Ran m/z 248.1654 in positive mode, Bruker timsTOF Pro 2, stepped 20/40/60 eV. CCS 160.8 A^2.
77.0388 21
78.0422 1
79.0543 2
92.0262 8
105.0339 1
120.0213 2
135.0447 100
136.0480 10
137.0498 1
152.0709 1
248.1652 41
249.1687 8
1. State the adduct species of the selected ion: [M+H]+
2. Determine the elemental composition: C15H21NO2
3. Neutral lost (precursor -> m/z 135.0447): C7H15N
4. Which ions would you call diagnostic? 135.0447 = methylenedioxybenzyl or methoxybenzoyl, 77.0388 = phenyl
5. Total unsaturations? 6
6. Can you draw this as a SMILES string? COc1ccccc1C(=O)NCC1CCCCC1
